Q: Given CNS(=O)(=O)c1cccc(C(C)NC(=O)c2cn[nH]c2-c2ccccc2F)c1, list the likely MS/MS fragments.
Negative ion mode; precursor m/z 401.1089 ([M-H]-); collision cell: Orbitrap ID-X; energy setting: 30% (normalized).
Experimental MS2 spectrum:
mz,intensity,formula
161.051,4,
183.043,100,C10H5N3O-
184.051,43,C10H6N3O-
196.044,6,C9H10NO2S-
288.113,4,C18H14N3O-
381.102,59,C19H17N4O3S-
